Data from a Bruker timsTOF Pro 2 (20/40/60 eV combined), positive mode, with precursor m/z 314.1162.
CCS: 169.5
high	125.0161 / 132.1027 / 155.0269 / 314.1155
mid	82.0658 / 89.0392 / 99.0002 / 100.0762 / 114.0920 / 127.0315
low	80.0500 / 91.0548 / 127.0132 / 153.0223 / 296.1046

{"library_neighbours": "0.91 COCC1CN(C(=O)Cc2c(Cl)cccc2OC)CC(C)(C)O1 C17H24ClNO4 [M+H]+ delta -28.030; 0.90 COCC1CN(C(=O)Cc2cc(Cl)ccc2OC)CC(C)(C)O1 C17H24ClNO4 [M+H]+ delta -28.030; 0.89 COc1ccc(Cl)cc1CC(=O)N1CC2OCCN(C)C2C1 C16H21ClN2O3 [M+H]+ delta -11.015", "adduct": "[M+H]+", "neutral_mass": "313.1081", "candidate_formulas": "C12H21ClFNO5 (-1.0 ppm), C15H20ClNO4 (+2.7 ppm), C9H18F2N5O3P (-8.3 ppm); 44 CHNOPSFCl formulas within 10 ppm", "formula": "C15H20ClNO4", "fragments": "155.0269 C8H8ClO+; 132.1027 C6H14NO2+; 127.0315 C7H8Cl+; 125.0161 C7H6Cl+; 114.0920 C6H12NO+; 100.0762 C5H10NO+; 89.0392 C7H5+; 82.0658 C5H8N+", "diagnostic_ions": "125.0161 = chlorobenzyl, 91.0548 = benzyl/tropylium", "name": "2-(5-chloro-2-methoxyphenyl)-1-[(2S,4R)-2-(hydroxymethyl)-4-methoxypyrrolidin-1-yl]ethan-1-one", "smiles": "COc1ccc(Cl)cc1CC(=O)N1CC(OC)CC1CO"}
